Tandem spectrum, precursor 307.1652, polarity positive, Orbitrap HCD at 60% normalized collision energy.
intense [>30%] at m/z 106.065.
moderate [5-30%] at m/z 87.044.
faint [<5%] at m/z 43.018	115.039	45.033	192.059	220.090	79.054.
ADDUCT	[M+H]+
CANDIDATE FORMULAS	C16H22N2O4 (-0.1 ppm), C16H28ClFS (-1.6 ppm), C9H22N8O2S (-2.3 ppm), C11H22F4N2O3 (+4.1 ppm); 12 CHNOPSFCl formulas within 5 ppm
FORMULA	C16H22N2O4
SMILES	O=C(O)CCCC(=O)Nc1ccc(CN2CCOCC2)cc1
